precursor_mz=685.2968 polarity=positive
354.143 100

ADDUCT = [2M+Na]+
FORMULA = C17H21N3O4
PRECURSOR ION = C34H42N6NaO8+
FRAGMENTS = 354.143 C17H21N3NaO4+
RDBE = 9
INSTRUMENT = Bruker timsTOF Pro 2
COLLISION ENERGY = 20 eV
CCS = 251.3
